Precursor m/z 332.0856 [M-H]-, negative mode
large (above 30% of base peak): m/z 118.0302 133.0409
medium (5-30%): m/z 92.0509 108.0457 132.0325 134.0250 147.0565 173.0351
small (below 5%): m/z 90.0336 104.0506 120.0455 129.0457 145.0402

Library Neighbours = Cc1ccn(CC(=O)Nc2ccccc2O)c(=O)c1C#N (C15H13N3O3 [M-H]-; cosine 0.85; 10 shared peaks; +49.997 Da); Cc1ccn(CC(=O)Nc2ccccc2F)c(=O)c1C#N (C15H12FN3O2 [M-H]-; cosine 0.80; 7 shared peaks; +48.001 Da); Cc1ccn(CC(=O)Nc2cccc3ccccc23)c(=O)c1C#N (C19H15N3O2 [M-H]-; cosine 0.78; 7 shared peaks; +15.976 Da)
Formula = C16H13F2N3O3
Fragments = 173.0351 C9H5N2O2-, 147.0565 C8H7N2O-, 134.0250 C7H4NO2-, 133.0409 C7H5N2O-, 118.0302 C7H4NO-
Smiles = Cc1ccn(CC(=O)Nc2ccccc2OC(F)F)c(=O)c1C#N
Name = 2-(3-cyano-4-methyl-2-oxo-1,2-dihydropyridin-1-yl)-N-[2-(difluoromethoxy)phenyl]acetamide
Instrument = Bruker timsTOF Pro 2
Collision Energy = 40 eV
Ccs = 173.5
